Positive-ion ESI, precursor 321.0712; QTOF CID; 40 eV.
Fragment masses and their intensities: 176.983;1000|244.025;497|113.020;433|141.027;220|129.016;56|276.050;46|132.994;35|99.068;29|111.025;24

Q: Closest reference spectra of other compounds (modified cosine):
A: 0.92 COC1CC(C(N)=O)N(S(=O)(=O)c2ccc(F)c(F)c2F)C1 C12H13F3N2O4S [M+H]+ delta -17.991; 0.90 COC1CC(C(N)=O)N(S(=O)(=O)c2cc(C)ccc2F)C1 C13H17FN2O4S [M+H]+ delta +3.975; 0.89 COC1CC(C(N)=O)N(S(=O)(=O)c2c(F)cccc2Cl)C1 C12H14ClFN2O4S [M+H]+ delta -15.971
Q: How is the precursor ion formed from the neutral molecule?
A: [M+H]+
Q: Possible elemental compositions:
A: C12H14F2N2O4S (-1.0 ppm), C8H13F4N4O3P (-6.9 ppm), C11H17Cl2F3N2O (-9.6 ppm); 90 CHNOPSFCl formulas within 10 ppm
Q: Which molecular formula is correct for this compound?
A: C12H14F2N2O4S
Q: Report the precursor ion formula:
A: C12H15F2N2O4S+
Q: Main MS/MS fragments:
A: 244.025 C10H8F2NO2S+, 176.983 C6H3F2O2S+, 113.020 C6H3F2+
Q: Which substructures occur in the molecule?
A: amide; methoxy; sulfonamide; benzene ring; pyrrolidine; aryl fluoride
Q: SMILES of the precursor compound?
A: COC1CC(C(N)=O)N(S(=O)(=O)c2cccc(F)c2F)C1
Q: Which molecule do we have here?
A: (2S,4S)-1-(2,3-difluorobenzenesulfonyl)-4-methoxypyrrolidine-2-carboxamide
